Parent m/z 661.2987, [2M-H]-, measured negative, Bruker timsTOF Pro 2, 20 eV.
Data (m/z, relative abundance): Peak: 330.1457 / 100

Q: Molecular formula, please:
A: C17H21N3O4
